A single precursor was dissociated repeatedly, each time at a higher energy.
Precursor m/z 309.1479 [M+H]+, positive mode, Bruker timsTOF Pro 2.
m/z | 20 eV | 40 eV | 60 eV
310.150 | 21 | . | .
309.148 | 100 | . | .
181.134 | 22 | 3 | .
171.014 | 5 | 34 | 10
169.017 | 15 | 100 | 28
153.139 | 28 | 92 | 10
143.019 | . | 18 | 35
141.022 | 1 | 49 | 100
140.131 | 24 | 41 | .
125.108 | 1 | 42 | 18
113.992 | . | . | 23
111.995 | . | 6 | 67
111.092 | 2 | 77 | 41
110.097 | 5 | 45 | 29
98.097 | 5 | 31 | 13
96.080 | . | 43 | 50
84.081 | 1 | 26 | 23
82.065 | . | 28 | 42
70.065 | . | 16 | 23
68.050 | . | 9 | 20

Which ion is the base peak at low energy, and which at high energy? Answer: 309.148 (C15H22ClN4O+) and 141.022 (C6H6ClN2+), respectively.
Fragments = 181.134 C10H17N2O+; 169.017 C7H6ClN2O+; 153.139 C9H17N2+; 141.022 C6H6ClN2+; 140.131 C8H16N2+; 125.108 C7H13N2+; 111.995 C5H3ClN+; 111.092 C6H11N2+
Formula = C15H21ClN4O
Smiles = O=C(CN1CCCN(C2CC2)CC1)Nc1ccc(Cl)cn1
Name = N-(5-chloropyridin-2-yl)-2-(4-cyclopropyl-1,4-diazepan-1-yl)acetamide
